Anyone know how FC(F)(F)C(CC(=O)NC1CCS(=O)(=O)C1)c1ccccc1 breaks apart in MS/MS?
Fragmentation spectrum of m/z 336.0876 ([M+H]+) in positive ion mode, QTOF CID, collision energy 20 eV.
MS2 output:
>30%: 136.0435 / 173.0583 / 201.0532
5-30%: 138.0394 / 336.0838
<5%: 109.0448 / 119.0166
